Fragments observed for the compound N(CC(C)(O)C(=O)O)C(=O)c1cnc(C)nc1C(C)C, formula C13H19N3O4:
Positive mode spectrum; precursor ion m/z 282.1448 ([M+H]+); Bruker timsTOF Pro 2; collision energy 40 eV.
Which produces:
[67.0548, 11]  [77.0392, 4]  [79.0548, 4]  [80.0500, 4]
[81.0576, 6]  [94.0657, 73]  [95.0495, 3]  [96.0812, 20]
[121.0765, 16][C7H9N2+]  [122.0604, 50]  [135.0918, 6][C8H11N2+]  [145.0764, 4][C9H9N2+]
[153.1026, 6]  [163.0869, 100][C9H11N2O+]  [177.1031, 3][C10H13N2O+]  [178.0931, 8]
[195.1132, 4]  [236.1399, 10][C12H18N3O2+]
CCS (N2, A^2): 169.4
